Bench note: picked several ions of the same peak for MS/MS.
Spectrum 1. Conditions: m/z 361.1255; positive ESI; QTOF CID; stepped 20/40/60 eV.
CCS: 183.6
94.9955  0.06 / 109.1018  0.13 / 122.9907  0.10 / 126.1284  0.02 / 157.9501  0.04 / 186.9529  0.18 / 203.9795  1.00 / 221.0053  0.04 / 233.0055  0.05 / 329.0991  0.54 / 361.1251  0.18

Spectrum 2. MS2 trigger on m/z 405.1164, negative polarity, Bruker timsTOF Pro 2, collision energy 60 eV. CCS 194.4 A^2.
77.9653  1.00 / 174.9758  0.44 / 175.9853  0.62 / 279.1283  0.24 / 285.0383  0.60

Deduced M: 360.1182 from 361.1255 as [M+H]+, 360.1182 from 405.1164 as [M+HCOO]-.
What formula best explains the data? C15H24N2O4S2. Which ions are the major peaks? from the [M+H]+ precursor, 329.0991 C14H21N2O3S2+; 203.9795 C6H6NO3S2+; 186.9529 C6H3O3S2+; 122.9907 C6H3OS+; 109.1018 C8H13+. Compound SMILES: CCCC1(COC)CCCN1C(=O)c1sc(S(N)(=O)=O)cc1C.
